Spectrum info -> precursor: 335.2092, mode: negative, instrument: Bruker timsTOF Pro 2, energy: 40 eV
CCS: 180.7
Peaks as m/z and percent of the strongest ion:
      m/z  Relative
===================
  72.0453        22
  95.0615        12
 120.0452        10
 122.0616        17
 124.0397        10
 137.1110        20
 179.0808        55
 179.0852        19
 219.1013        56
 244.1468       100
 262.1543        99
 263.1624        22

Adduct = [M-H]-
Formula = C17H28N4O3
Smiles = CNC(=O)CC1(O)CCCN(C(=O)c2cn(C)nc2C(C)(C)C)C1
Name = 2-[1-(3-tert-butyl-1-methyl-1H-pyrazole-4-carbonyl)-3-hydroxypiperidin-3-yl]-N-methylacetamide
